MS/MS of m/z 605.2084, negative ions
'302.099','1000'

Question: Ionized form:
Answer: [2M-H]-
Question: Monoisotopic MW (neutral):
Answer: 303.1082
Question: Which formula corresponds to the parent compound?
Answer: C14H16F3NO3
Question: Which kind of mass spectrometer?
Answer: Bruker timsTOF Pro 2
Question: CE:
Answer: 20 eV
Question: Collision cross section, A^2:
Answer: 227.8
